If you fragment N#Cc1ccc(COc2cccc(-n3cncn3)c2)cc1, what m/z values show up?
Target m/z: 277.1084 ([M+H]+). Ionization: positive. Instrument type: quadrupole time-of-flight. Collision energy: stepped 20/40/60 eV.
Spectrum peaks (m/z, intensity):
Strong (>30%)	79.042 133.064 161.059 [C8H7N3O+] 277.109 [C16H13N4O+]
Medium (5-30%)	92.026 106.053 116.050 [C8H6N+] 132.056 [C7H6N3+]
Weak (<5%)	105.045
Ion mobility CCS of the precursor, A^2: 170.5
